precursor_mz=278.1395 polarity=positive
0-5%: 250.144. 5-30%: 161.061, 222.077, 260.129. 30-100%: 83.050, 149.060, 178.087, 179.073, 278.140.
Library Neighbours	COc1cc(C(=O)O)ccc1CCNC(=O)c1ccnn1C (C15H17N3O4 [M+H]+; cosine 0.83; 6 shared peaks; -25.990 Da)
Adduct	[M+H]+
Formula	C15H19NO4
Rdbe	7
Smiles	COc1cc(C(=O)O)ccc1CCNC(=O)C1(C)CC1
Instrument	Bruker timsTOF Pro 2
Collision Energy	20 eV
Ccs	165.8
